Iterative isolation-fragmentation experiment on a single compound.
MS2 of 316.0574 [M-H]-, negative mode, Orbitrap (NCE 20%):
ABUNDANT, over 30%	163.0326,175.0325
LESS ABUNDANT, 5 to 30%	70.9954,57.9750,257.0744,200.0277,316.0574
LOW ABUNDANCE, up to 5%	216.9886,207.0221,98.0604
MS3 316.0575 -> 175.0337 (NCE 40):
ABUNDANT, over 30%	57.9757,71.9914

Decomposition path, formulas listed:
C15H14N3OS2- -(C6H7NOS)-> C9H7N2S-
Identify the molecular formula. C15H15N3OS2
Structure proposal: n1c(-n2cccc2)sc(C(=O)NCCc2ccsc2)c1C
